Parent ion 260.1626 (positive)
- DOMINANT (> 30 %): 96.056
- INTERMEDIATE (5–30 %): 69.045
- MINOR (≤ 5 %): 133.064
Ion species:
[M+H]+
What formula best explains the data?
C12H17N7
Structure, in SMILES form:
Cn1ncc(CN2CCCC2c2ccc(N)nn2)n1
Can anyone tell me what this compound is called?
6-{1-[(2-methyl-2H-1,2,3-triazol-4-yl)methyl]pyrrolidin-2-yl}pyridazin-3-amine
Which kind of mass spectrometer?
Bruker timsTOF Pro 2
Collision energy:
60 eV
